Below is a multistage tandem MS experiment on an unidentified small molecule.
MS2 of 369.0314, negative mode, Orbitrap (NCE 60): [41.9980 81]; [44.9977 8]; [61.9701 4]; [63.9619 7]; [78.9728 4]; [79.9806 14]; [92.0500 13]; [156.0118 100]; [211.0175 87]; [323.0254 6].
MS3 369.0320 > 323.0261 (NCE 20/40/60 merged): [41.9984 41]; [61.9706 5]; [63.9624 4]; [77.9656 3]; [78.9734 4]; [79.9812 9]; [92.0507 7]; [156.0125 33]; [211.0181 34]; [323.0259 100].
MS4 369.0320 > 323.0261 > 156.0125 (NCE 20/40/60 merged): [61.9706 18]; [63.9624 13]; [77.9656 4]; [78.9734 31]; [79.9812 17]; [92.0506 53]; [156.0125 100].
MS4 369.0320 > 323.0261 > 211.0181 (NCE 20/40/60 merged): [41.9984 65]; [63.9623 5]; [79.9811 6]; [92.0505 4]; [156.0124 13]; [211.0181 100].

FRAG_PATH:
C15H14ClN2O5S- -(CH2O2)-> C14H12ClN2O3S- -(C8H6ClNO)-> C6H6NO2S-
C15H14ClN2O5S- -(CH2O2)-> C14H12ClN2O3S- -(C6H5Cl)-> C8H7N2O3S-
1. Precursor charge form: [M+HCOO]-
2. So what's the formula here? C14H13ClN2O3S
3. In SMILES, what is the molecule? c1(CNC(=O)c2ccccc2Cl)ccc(S(N)(=O)=O)cc1
4. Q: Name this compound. 2-chloro-N-(4-sulfamoylbenzyl)benzamide
